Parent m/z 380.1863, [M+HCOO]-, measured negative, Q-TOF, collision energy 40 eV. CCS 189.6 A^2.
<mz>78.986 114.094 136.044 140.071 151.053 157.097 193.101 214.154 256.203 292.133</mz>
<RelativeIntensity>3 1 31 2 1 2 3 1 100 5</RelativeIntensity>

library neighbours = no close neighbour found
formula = C14H29N3O4S
fragments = 292.133 C11H22N3O4S-, 256.203 C13H26N3O2-, 136.044 C4H10NO2S-, 78.986 CH3O2S-
groups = amide; sulfonamide
smiles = CC(C)N(CCCNC(=O)CNC(=O)C(C)(C)C)S(C)(=O)=O
